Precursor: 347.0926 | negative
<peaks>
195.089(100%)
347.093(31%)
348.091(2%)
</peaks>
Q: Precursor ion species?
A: [M-H]-
Q: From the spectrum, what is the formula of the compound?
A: C16H17ClN4O3
Q: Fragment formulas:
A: 195.089 C8H11N4O2-
Q: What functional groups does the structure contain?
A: amide, benzene ring, pyrrolidine, aryl chloride
Q: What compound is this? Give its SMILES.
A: Nc1nnc(C23COCC2CN(C(=O)Cc2ccccc2Cl)C3)o1
Q: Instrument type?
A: Bruker timsTOF Pro 2
Q: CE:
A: 20 eV
Q: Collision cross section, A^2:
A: 179.4
